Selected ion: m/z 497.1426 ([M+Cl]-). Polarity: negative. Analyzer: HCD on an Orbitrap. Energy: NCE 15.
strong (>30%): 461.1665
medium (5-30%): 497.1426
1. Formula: C20H30O12
2. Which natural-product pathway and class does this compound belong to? Shikimates and Phenylpropanoids / Phenylethanoids (C6-C2) / Phenylethanoids
3. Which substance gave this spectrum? Verbasoside
4. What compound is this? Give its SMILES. CC1OC(OC2C(O)C(CO)OC(OCCc3ccc(O)c(O)c3)C2O)C(O)C(O)C1O
